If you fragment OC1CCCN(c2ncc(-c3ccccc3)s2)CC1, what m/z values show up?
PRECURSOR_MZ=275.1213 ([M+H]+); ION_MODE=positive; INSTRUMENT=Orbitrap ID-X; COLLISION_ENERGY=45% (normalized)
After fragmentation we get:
79.054=0.05 = C6H7+ / 81.070=0.11 = C6H9+ / 130.065=0.04 / 135.026=0.06 / 162.037=0.12 = C9H8NS+
177.048=0.07 = C9H9N2S+ / 189.048=0.22 = C10H9N2S+ / 203.064=1.00 = C11H11N2S+ / 215.064=0.08 = C12H11N2S+ / 229.080=0.24 = C13H13N2S+
257.111=0.25 = C15H17N2S+ / 275.122=0.05 = C15H19N2OS+
